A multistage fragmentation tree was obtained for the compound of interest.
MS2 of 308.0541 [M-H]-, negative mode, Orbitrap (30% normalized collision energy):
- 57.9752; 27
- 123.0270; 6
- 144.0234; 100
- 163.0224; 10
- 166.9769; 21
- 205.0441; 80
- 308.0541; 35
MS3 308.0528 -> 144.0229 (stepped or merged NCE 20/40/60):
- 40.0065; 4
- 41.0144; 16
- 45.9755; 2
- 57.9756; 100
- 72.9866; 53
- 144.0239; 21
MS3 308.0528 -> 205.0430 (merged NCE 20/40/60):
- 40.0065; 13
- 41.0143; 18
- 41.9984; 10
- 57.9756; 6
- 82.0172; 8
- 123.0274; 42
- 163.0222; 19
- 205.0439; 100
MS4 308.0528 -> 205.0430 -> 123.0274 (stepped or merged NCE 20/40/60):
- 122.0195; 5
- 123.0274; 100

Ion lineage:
C13H14N3O2S2- -(C9H8OS)-> C4H6N3OS-
Q: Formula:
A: C13H15N3O2S2
Q: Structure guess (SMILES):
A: COCc1nnc(NC(=O)CSc2ccc(C)cc2)s1
Q: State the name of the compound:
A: N-(5-Methoxymethyl-[1,3,4]thiadiazol-2-yl)-2-p-tolylsulfanyl-acetamide
